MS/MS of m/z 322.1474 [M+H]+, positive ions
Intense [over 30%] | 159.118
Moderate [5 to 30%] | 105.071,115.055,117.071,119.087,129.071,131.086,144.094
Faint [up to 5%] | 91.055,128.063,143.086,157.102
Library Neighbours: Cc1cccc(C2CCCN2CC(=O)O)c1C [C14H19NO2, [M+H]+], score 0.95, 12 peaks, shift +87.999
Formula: C17H23NO3S
Fragments: 159.118 C12H15+; 131.086 C10H11+; 129.071 C10H9+
Diagnostic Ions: 91.055 = benzyl/tropylium
Smiles: Cc1cccc2c1CC(C)(C)N(C(=O)CS(=O)(=O)C1CC1)C2
Name: 2-(cyclopropanesulfonyl)-1-(3,3,5-trimethyl-1,2,3,4-tetrahydroisoquinolin-2-yl)ethan-1-one
Instrument: Bruker timsTOF Pro 2
Collision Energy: stepped 20/40/60 eV
Ccs: 173.6
